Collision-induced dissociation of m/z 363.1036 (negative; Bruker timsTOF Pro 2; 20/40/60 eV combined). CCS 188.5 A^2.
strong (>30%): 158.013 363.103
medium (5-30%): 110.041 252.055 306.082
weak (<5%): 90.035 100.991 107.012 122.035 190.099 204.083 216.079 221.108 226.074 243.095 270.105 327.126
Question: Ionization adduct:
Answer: [M-H]-
Question: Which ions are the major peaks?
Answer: 327.126 C17H16FN4O2-; 252.055 C11H11ClN3O2-; 216.079 C11H10N3O2-; 204.083 C12H11FNO-; 158.013 C5H5ClN3O-; 110.041 C6H5FN-
Question: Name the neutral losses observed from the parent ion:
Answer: ClH (hydrogen chloride) to 327.126
Question: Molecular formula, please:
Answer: C17H18ClFN4O2
Question: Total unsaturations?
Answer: 10
Question: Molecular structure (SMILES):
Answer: Cn1ncc(N2CCC(C(=O)Nc3cccc(F)c3)CC2)c(Cl)c1=O
Question: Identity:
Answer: 1-(5-chloro-1-methyl-6-oxo-1,6-dihydropyridazin-4-yl)-N-(3-fluorophenyl)piperidine-4-carboxamide
